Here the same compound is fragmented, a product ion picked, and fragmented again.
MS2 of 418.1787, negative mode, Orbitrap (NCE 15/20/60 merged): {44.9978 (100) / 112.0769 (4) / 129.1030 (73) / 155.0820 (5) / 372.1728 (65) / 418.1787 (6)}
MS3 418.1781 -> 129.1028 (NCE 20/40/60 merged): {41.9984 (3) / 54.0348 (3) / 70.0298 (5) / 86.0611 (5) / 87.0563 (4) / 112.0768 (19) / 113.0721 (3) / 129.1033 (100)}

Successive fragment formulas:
C21H25FN3O5- -(C15H12FNO4)-> C6H13N2O-
- Which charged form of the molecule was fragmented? [M+HCOO]-
- Formula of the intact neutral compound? C20H24FN3O3
- Putative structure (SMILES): CCCNC(=O)C(C)NC(=O)NCc1cccc(Oc2ccccc2F)c1
